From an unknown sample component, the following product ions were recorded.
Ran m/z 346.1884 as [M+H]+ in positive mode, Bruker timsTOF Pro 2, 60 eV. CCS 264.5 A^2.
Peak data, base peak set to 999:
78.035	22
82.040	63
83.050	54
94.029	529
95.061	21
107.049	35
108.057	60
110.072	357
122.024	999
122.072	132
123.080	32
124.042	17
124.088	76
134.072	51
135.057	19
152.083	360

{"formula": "C17H23N5O3", "smiles": "CC(C)Oc1ncccc1C(=O)N(C)CC1OCCC1c1ncn[nH]1"}
